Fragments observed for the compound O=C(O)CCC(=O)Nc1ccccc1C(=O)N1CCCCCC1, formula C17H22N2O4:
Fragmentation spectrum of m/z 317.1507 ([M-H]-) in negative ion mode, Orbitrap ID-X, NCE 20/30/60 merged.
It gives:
99.0083 100 C4H3O3-
217.1342 62 C13H17N2O-
317.1501 60 C17H21N2O4-
92.0499 50 C6H6N-
117.0452 15 C7H5N2-
135.0558 11 C7H7N2O-
55.0184 8 C3H3O-
273.1608 5 C16H21N2O2-
44.9977 4 CHO2-
